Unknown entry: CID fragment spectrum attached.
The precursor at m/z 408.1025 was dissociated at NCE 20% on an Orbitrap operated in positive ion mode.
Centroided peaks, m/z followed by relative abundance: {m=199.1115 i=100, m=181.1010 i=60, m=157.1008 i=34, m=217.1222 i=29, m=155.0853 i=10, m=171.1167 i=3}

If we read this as [M+H]+, the neutral should be 408.1025 - 1.0073 = 407.0952 Da.
Formula: C20H22ClNO4S, -1.4 ppm, RDBE 10 (one of 96 candidates at 5 ppm).
Fragments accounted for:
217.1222 C14H17O2+, loss of C6H6ClNO2S
199.1115 C14H15O+, loss of C6H8ClNO3S
181.1010 C14H13+, loss of C6H10ClNO4S
157.1008 C12H13+, loss of C8H10ClNO4S
155.0853 C12H11+, loss of C8H12ClNO4S
Which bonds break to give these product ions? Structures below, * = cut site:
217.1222 *C1CCc2c(ccc(C)c2CCC(=O)O)C1
199.1115 *C(=O)CCc1c(C)ccc2c1CCC(*)C2
157.1008 *Cc1c(C)ccc2c1CCC(*)C2
155.0853 *Cc1c(C)ccc2c1CCC(*)C2
The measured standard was terutroban (C20H22ClNO4S), SMILES Cc1ccc2c(c1CCC(=O)O)CCC(NS(=O)(=O)c1ccc(Cl)cc1)C2.
Isomers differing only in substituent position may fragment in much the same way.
